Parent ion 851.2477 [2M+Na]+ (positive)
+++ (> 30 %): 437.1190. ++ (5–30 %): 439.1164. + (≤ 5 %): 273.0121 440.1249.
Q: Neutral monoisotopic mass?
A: 414.1297
Q: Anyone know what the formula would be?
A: C19H22N6OS2
Q: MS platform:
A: Bruker timsTOF Pro 2
Q: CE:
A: 40 eV
Q: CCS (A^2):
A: 276.2
